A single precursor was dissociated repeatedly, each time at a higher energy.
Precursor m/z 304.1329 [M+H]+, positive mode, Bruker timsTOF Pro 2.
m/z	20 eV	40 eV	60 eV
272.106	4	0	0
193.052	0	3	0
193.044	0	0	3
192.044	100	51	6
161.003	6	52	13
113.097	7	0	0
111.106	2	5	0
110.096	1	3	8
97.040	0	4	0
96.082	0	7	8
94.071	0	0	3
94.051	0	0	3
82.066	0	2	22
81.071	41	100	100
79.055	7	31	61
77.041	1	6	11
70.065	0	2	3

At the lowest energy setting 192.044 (C5H10N3O3S+) is the base peak; at the highest, 81.071 (C6H9+) is.
{"fragments": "192.044 C5H10N3O3S+, 161.003 C4H5N2O3S+, 82.066 C5H8N+, 81.071 C6H9+, 79.055 C6H7+", "formula": "C12H21N3O4S", "smiles": "COC1CCC(N(C)S(=O)(=O)c2c(N)noc2C)CC1"}
